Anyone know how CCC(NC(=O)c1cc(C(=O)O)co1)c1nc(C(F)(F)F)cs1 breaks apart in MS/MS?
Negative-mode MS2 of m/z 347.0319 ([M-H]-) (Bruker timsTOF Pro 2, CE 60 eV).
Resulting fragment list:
[70.9835, 0.04] [81.9758, 1.00](C3NS-)
[88.0000, 0.02] [94.9777, 0.02]
[106.0664, 0.15](C7H8N-) [124.9679, 0.15]
[131.0384, 0.02] [131.9725, 0.08](C4F2NS-)
[140.9869, 0.45] [146.0614, 0.03](C9H8NO-)
[151.9793, 0.08](C4HF3NS-) [151.9974, 0.04](C7H3FNS-)
[157.9953, 0.03] [172.0099, 0.06]
[176.9934, 0.15] [185.9895, 0.02]
[192.0143, 0.04] [213.0269, 0.03]
[245.0019, 0.05](C11H5N2O3S-) [246.0083, 0.05]
